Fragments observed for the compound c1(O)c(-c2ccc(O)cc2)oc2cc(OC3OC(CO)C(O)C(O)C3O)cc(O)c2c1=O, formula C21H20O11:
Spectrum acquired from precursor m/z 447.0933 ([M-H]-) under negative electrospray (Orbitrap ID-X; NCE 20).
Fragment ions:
**+++ >30%** 285.0398 [C15H9O6-] 447.0928 [C21H19O11-]
**+ <5%** 284.0321 [C15H8O6-]
